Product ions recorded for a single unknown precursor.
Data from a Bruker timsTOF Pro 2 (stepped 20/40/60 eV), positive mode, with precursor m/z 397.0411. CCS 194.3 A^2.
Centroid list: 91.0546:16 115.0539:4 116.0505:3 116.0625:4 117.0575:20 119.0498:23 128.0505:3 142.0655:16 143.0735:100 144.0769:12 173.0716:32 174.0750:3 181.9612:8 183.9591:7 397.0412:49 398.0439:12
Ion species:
[M+H]+
Q: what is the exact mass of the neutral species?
396.0334
Give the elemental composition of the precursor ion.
C17H14BrN6O+
MS2 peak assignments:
173.0716 C10H9N2O+, 91.0546 C7H7+
Assign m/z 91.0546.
C7H7+
What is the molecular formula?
C17H13BrN6O
Total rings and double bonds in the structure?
14
Best-matching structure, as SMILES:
Cc1ccc(-c2nc(Cn3nnc(-c4ccc(Br)cc4)n3)no2)cc1
Which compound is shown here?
5-(4-bromophenyl)-2-{[5-(4-methylphenyl)-1,2,4-oxadiazol-3-yl]methyl}-2H-1,2,3,4-tetrazole
